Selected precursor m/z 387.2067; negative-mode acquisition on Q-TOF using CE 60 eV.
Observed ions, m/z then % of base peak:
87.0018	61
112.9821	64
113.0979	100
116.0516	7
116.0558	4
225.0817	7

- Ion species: [M+HCOO]-
- Possible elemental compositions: C16H30N4O2S (-1.3 ppm), C14H24F2N8 (-2.1 ppm), C10H28FN8O2P (+8.2 ppm); 29 CHNOPSFCl formulas within 10 ppm
- Proposed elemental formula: C16H30N4O2S
- Major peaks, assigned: 225.0817 C9H13N4OS-; 113.0979 C7H13O-; 87.0018 C2H3N2S-
- What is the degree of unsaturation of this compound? 4
- Inferred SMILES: CC(C)C(O)C(C)(C)CNC(=O)NCc1nnc(C(C)(C)C)s1
